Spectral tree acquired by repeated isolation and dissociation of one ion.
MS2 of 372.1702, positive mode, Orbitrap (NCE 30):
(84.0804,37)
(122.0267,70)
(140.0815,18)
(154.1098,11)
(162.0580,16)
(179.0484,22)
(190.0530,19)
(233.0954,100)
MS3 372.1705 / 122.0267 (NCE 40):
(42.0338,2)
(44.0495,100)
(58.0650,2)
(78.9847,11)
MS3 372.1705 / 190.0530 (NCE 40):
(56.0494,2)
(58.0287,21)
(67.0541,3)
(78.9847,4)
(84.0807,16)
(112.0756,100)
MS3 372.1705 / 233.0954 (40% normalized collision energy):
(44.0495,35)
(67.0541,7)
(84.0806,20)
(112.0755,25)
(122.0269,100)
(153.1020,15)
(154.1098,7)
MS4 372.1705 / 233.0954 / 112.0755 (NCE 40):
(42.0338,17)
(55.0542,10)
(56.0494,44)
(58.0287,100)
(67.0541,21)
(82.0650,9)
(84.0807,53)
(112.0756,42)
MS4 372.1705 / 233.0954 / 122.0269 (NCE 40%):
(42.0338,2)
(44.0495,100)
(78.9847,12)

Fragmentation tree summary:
C15H26N5O4S+, minus C12H18N4O2 gives C3H8NO2S+
C15H26N5O4S+, minus C8H14N4O gives C7H12NO3S+
C15H26N5O4S+, minus C6H9N3O gives C9H17N2O3S+, minus C3H7NO2S gives C6H10NO+
C15H26N5O4S+, minus C6H9N3O gives C9H17N2O3S+, minus C6H9NO gives C3H8NO2S+
Q: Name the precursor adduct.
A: [M+H]+
Q: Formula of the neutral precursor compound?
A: C15H25N5O4S
Q: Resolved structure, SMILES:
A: CN(C)c1nccnc1OC1CCCN(C(=O)CN(C)S(C)(=O)=O)C1
